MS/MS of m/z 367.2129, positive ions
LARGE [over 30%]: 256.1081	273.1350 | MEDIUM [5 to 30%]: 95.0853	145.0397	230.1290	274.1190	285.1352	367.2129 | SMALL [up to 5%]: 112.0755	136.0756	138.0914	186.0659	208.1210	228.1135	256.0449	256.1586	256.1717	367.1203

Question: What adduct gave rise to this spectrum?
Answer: [M+H]+
Question: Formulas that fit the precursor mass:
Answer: C21H26N4O2 (+0.1 ppm), C17H31FO7 (+0.7 ppm), C16H27ClN8 (+2.5 ppm); 22 CHNOPSFCl formulas within 5 ppm
Question: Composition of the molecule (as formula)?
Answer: C21H26N4O2
Question: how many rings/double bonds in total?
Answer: 11
Question: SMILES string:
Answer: O=C(NCCC1=CCCC1)N1CCC(c2nc(-c3ccccc3)no2)CC1
Question: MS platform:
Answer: Orbitrap ID-X
Question: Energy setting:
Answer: NCE 20
